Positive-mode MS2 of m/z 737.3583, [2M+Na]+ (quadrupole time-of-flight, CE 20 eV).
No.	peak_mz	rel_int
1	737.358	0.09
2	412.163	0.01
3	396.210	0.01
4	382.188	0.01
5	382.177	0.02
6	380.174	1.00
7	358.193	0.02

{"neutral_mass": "357.1853", "formula": "C20H24FN3O2"}
